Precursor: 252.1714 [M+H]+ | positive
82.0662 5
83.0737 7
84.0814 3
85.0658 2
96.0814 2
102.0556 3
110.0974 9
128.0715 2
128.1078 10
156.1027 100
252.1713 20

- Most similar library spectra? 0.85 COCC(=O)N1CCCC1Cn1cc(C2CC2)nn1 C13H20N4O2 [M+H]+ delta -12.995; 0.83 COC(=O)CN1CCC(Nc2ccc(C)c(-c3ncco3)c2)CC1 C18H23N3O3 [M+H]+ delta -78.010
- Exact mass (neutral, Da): 251.1634
- Chemical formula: C13H21N3O2
- Main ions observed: 156.1027 C8H14NO2+; 128.1078 C7H14NO+; 110.0974 C7H12N+
- 2D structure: C1CCC(n2nc(C)cc2C)CN1C(C)C(=O)O
- Chemical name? 2-[3-(3,5-dimethyl-1H-pyrazol-1-yl)piperidin-1-yl]propanoic acid
- Instrument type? Bruker timsTOF Pro 2
- Energy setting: 20/40/60 eV combined
- CCS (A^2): 152.8
